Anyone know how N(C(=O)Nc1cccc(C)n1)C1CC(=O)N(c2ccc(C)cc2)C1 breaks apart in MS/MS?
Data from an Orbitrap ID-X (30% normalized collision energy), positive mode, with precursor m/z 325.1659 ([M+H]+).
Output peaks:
BEGIN PEAKS
* 109.076 -> 30.3 "C6H9N2+"
* 135.055 -> 41.5 "C7H7N2O+"
* 151.087 -> 4.6
* 152.082 -> 70.3 "C7H10N3O+"
* 174.091 -> 100.0 "C11H12NO+"
* 175.087 -> 8.2 "C10H11N2O+"
* 217.097 -> 12.8 "C12H13N2O2+"
* 325.166 -> 2.8 "C18H21N4O2+"
END PEAKS
